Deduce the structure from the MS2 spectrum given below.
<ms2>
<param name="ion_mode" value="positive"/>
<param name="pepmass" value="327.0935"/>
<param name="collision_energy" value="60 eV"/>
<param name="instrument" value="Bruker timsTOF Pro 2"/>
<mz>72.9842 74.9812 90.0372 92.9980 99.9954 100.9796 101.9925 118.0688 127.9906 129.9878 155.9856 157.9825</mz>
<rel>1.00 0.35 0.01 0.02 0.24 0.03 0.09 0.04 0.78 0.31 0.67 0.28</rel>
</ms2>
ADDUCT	[M+H]+
PRECURSOR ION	C15H20ClN2O2S+
FRAGMENTS	155.9856 C6H3ClNO2+, 127.9906 C5H3ClNO+, 118.0688 C5H12NS+, 99.9954 C4H3ClN+
FORMULA	C15H19ClN2O2S
GROUPS	amide, thioether, pyridine, aryl chloride
SMILES	O=C(c1cnc(OCC2CC2)c(Cl)c1)N1CCCSCC1
NAME	4-[5-chloro-6-(cyclopropylmethoxy)pyridine-3-carbonyl]-1,4-thiazepane
